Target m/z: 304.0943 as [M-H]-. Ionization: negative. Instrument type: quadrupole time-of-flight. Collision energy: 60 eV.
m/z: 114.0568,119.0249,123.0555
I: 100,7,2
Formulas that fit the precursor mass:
C20H13F2N (-0.1 ppm), C14H15N3O5 (+1.3 ppm), C17H20ClNS (+3.5 ppm), C10H19F3NO4P (+3.9 ppm), C12H14F3N3O3 (+9.3 ppm); 46 CHNOPSFCl formulas within 10 ppm
Chemical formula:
C14H15N3O5
Write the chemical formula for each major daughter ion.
119.0249 C6H3N2O-, 114.0568 C5H8NO2-
Inferred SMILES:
O=C(O)C1CCCN1C(=O)CCc1nc(-c2ccoc2)no1
